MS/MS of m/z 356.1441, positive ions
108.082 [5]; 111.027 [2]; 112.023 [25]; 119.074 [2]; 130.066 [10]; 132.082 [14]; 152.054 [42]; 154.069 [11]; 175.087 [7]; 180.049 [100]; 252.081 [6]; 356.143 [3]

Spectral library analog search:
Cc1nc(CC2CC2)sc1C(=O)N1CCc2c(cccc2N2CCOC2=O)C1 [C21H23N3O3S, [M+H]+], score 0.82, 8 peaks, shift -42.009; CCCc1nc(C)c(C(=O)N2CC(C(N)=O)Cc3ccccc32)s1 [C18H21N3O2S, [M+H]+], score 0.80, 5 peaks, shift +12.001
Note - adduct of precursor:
[M+H]+
If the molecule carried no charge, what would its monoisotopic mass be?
355.1354
Formulas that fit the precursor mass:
C15H24ClF2NO4 (+1.8 ppm), C19H18F5N (+2.5 ppm), C19H21N3O2S (+3.9 ppm), C11H25N5O4S2 (+5.7 ppm), C9H23ClN9O2P (-9.2 ppm); 69 CHNOPSFCl formulas within 10 ppm
Empirical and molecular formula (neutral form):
C19H21N3O2S
Which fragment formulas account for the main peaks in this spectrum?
180.049 C9H10NOS+; 154.069 C8H12NS+; 152.054 C8H10NS+; 132.082 C9H10N+; 112.023 C5H6NS+
Neutral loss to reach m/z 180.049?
C10H12N2O
Enter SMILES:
Cc1nc(CC2CC2)sc1C(=O)N1Cc2ccccc2CC1C(N)=O
Instrument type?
Bruker timsTOF Pro 2
Energy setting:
40 eV
